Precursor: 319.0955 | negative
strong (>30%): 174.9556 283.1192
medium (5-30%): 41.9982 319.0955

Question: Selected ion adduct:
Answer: [M+Cl]-
Question: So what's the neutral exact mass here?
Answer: 284.1273
Question: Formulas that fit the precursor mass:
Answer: C12H22F2O3S (+1.1 ppm), C15H24OS2 (-2.7 ppm), C15H16N4O2 (-4.3 ppm); 13 CHNOPSFCl formulas within 5 ppm
Question: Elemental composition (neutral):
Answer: C15H16N4O2
Question: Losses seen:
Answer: ClH (hydrogen chloride) to 283.1192
Question: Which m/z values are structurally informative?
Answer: 41.9982 = cyanate
Question: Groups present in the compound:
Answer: amide; pyridine
Question: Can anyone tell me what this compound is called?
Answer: Nicaraven
Question: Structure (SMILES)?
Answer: c1ccc(C(=O)NC(C)CNC(=O)c2cccnc2)cn1
Question: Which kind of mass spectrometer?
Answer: Orbitrap ID-X
Question: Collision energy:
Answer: NCE 15/20/60 merged
